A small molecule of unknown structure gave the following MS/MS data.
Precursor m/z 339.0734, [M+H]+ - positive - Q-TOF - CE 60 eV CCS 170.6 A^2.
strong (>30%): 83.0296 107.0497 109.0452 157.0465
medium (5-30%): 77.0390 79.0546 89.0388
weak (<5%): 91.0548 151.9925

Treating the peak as [M+H]+ leaves a neutral of 339.0734 - 1.0073 = 338.0661 Da.
10 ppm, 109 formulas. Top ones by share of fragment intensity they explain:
C13H11FN4O6 -0.4 ppm, 100%
C9H7F5N8O -0.5 ppm, 100%
C13H19FO5S2 +1.0 ppm, 100%
C12H6F4N8 +2.9 ppm, 100%
C14H12F2N4O2S +3.6 ppm, 100%
Peak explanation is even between C14H12F2N4O2S and C12H6F4N8. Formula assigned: C14H12F2N4O2S (+3.6 ppm, RDBE 10).
Which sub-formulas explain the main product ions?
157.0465 C8H7F2O+, loss of C6H6N4OS
109.0452 C7H6F+, loss of C7H7FN4O2S
107.0497 C7H7O+, loss of C7H6F2N4OS
79.0546 C6H7+, loss of C8H6F2N4O2S
77.0390 C6H5+, loss of C8H8F2N4O2S; phenyl
Observed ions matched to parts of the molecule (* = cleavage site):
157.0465 *Cc1cccc(OC(F)F)c1
107.0497 *Cc1cccc(O*)c1
79.0546 *c1cccc(*)c1
77.0390 *c1cccc(*)c1
The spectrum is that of N-{[3-(difluoromethoxy)phenyl]methyl}-N-methyl-5-(1,2-oxazol-3-yl)-1,3,4-thiadiazol-2-amine, C14H12F2N4O2S, SMILES CN(Cc1cccc(OC(F)F)c1)c1nnc(-c2ccon2)s1.
